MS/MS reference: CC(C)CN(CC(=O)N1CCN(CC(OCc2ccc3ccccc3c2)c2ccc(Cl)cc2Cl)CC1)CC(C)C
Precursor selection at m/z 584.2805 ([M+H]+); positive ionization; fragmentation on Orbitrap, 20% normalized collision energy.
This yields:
Peak m/z | 142.159 | 584.281 | 141.069
Rel. Int. | 100 | 18 | 6
